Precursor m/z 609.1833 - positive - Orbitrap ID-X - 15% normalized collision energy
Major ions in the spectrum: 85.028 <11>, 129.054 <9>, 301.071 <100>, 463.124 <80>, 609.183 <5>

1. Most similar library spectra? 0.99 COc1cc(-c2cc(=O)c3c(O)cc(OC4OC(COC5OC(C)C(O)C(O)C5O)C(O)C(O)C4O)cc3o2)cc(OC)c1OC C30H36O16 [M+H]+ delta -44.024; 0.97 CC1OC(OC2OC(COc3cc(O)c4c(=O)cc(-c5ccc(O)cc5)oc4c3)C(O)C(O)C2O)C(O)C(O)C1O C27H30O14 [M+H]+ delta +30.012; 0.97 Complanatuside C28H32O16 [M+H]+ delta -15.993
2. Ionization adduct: [M+H]+
3. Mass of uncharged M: 608.1741
4. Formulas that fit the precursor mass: C19H38Cl2F3N4O8P (+0.6 ppm), C29H31ClF6O5 (-0.7 ppm), C28H32O15 (+3.1 ppm); 462 CHNOPSFCl formulas within 5 ppm
5. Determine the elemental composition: C28H32O15
6. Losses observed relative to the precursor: C6H10O4 (an anhydro-deoxyhexose) to 463.124
7. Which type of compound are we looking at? Flavonoids / Flavonoid glycosides
8. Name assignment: diosmin
9. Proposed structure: COc1ccc(-c2cc(=O)c3c(O)cc(OC4OC(COC5OC(C)C(O)C(O)C5O)C(O)C(O)C4O)cc3o2)cc1O
10. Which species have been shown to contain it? Citrus reticulata, Citrus deliciosa and others
